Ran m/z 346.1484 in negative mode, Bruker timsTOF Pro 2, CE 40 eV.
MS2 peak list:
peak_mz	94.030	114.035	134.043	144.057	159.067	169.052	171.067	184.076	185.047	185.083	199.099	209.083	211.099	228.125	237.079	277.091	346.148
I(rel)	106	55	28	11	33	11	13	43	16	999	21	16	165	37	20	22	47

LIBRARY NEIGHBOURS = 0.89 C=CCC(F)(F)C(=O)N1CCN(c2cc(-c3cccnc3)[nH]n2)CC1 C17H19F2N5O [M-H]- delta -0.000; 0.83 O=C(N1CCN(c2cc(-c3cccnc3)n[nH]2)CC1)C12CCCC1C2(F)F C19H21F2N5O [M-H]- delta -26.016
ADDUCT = [M-H]-
CANDIDATE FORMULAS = C17H19F2N5O (-0.3 ppm), C12H25N7OS2 (-1.5 ppm), C20H18FN5 (+3.0 ppm); 50 CHNOPSFCl formulas within 10 ppm
FORMULA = C17H19F2N5O
FRAGMENTS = 228.125 C12H14N5-, 211.099 C12H11N4-, 185.083 C10H9N4-, 159.067 C8H7N4-, 94.030 C5H4NO-
SMILES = O=C(C1CC1C(F)F)N1CCN(c2cc(-c3cccnc3)n[nH]2)CC1
NAME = 1-[(1S,2S)-2-(difluoromethyl)cyclopropanecarbonyl]-4-[3-(pyridin-3-yl)-1H-pyrazol-5-yl]piperazine
